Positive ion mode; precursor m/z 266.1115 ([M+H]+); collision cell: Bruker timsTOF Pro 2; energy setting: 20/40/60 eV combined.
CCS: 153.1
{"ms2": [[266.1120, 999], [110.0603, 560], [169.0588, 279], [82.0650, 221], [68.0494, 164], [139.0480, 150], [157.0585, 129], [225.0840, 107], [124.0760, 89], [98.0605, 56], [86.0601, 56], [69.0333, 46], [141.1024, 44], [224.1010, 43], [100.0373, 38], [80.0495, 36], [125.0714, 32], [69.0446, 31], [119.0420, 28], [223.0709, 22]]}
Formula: C10H14F3N3O2
Fragments: 169.0588 C5H8F3N2O+; 157.0585 C4H8F3N2O+; 139.0480 C4H6F3N2+; 124.0760 C7H10NO+; 110.0603 C6H8NO+; 98.0605 C5H8NO+; 82.0650 C5H8N+; 68.0494 C4H6N+
Smiles: Cc1noc(C)c1CN(C)C(=O)NCC(F)(F)F
